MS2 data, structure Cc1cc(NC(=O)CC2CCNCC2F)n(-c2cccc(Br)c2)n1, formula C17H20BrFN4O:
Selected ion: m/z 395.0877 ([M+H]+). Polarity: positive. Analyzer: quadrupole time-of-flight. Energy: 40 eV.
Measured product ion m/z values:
mass=80.0495;height=6 mass=82.0655;height=35 mass=100.0562;height=17 mass=132.0684;height=15
mass=144.0824;height=15 mass=252.0134;height=100 mass=294.0244;height=10
